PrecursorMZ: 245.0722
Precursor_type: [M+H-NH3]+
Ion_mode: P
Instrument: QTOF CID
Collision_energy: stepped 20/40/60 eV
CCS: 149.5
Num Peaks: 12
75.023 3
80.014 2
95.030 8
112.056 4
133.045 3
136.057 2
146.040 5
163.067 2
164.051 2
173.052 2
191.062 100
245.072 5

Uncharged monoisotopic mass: 261.0914. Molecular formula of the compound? C13H12FN3O2. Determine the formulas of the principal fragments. 191.062 C10H8FN2O+; 95.030 C6H4F+. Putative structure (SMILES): NC(=O)CCn1nc(-c2ccc(F)cc2)ccc1=O.
